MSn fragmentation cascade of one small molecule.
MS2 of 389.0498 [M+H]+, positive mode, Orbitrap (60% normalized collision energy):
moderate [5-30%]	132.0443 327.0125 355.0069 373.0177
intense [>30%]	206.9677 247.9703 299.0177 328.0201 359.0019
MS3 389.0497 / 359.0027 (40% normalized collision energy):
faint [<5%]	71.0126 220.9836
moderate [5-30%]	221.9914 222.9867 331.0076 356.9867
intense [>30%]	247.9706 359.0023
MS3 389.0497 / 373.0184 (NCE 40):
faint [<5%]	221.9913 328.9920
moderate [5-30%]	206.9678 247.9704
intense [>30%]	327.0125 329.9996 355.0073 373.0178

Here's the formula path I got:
C18H18BrN2O3+, minus C2H6 gives C16H12BrN2O3+
C18H18BrN2O3+, minus CH4 gives C17H14BrN2O3+
Which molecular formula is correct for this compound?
C18H17BrN2O3
Inferred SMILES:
c1c(Nc2ccnc3ccc(Br)cc23)cc(OC)c(OC)c1OC
Name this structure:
SGC-GAK-1
